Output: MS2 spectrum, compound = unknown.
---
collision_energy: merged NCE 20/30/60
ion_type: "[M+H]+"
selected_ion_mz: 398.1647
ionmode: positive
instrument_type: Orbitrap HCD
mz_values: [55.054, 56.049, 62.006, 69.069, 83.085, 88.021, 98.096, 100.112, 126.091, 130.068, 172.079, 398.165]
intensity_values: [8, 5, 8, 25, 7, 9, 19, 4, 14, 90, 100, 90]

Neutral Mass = 397.1572
Precursor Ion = C20H24N5O2S+
Fragments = 172.079 C8H14NOS+; 130.068 C6H12NS+; 126.091 C7H12NO+; 98.096 C6H12N+; 69.069 C5H9+
Formula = C20H23N5O2S
Rdbe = 12
Groups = amide, methoxy, thioether, benzene ring, piperidine
Smiles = COc1ccc(-c2nnc3ccc(SCC(=O)N4CCC(C)CC4)nn23)cc1
